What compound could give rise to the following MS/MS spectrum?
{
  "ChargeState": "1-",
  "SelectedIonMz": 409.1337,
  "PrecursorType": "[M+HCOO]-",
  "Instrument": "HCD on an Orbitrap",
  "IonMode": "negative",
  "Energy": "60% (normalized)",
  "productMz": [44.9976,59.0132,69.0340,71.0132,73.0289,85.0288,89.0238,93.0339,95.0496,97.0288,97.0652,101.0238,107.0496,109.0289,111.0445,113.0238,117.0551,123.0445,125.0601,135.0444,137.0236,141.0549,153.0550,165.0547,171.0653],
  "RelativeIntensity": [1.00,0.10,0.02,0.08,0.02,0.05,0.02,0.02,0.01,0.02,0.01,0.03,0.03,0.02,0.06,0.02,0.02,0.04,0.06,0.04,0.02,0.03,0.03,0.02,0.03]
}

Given [M+HCOO]-, one obtains M = 409.1337 - 44.9982 = 364.1355 Da.
5 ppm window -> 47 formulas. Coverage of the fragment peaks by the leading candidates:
C12H16N10O4 -0.3 ppm, 100%
C19H24O5S +2.9 ppm, 100%
C15H24O10 -4.0 ppm, 100%
Parsimony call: C15H24O10 (-4.0 ppm, RDBE 4) beats C12H16N10O4, which covers the fragments equally but needs more heteroatom kinds.
Explaining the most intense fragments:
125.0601 C7H9O2-, loss of C9H16O10
123.0445 C7H7O2-, loss of C9H18O10
111.0445 C6H7O2-, loss of C10H18O10
85.0288 C4H5O2-, loss of C12H20O10
71.0132 C3H3O2-, loss of C13H22O10
59.0132 C2H3O2-, loss of C14H22O10; acetate or sugar cross-ring ion
44.9976 CHO2-, loss of C15H24O10
These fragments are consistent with Dihydrocatalpol, C15H24O10 (OCC1OC(OC2OCCC3C(O)C4OC4(CO)C23)C(O)C(O)C1O).
